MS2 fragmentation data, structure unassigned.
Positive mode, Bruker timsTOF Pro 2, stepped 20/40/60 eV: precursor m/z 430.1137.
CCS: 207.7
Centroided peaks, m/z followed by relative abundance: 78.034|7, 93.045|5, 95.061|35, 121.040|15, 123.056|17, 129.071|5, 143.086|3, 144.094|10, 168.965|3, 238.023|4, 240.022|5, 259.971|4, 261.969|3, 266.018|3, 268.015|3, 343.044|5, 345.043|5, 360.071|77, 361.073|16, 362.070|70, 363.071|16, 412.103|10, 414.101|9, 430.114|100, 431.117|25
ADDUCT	[M+H]+
NEUTRAL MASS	429.1052
FORMULA	C21H24BrN3O2
RDBE	11
SMILES	CC(C)C(=O)Nc1cc(C(=O)N2CCC(c3ccccc3Br)CC2)ccn1
